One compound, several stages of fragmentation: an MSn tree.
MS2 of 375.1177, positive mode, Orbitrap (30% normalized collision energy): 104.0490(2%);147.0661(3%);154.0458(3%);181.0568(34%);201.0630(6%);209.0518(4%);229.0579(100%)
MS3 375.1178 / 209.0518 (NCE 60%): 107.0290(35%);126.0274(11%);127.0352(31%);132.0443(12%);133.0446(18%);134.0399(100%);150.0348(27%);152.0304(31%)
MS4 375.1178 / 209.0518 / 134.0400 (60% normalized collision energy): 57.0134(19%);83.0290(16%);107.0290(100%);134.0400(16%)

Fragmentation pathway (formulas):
C17H14F3N6O+, minus C7H7FN4 gives C10H7F2N2O+, minus C2H2FNO gives C8H5FN+
Adduct	[M+H]+
Formula	C17H13F3N6O
Class	Azoles / Tetrazoles
Smiles	O=C(Cn1nnc(-c2ccccc2)n1)NN=Cc1ccccc1C(F)(F)F
